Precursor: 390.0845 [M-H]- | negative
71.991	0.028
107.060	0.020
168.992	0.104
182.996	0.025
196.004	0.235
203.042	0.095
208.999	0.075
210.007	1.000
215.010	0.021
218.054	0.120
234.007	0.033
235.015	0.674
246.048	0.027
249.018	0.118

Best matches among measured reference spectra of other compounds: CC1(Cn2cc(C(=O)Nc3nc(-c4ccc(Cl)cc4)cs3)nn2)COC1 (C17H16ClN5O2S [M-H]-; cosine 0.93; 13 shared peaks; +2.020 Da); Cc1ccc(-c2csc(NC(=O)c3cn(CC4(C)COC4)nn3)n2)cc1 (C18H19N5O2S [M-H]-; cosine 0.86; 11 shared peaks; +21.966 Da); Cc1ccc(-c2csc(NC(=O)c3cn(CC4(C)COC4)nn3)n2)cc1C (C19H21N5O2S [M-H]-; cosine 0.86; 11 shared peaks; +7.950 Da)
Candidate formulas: C12H27ClN3O3PS2 (-0.6 ppm), C17H15F2N5O2S (+0.8 ppm), C12H19F2NO11 (-2.1 ppm), C18H14N7O2P (-7.4 ppm), C14H25Cl2FNO4P (+9.1 ppm); 159 CHNOPSFCl formulas within 10 ppm
Molecular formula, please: C17H15F2N5O2S
Resolved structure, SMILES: CC1(Cn2cc(C(=O)Nc3nc(-c4ccc(F)c(F)c4)cs3)nn2)COC1
What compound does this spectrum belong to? N-[4-(3,4-difluorophenyl)-1,3-thiazol-2-yl]-1-[(3-methyloxetan-3-yl)methyl]-1H-1,2,3-triazole-4-carboxamide
Instrument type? Bruker timsTOF Pro 2
CE: 40 eV
CCS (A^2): 199.7
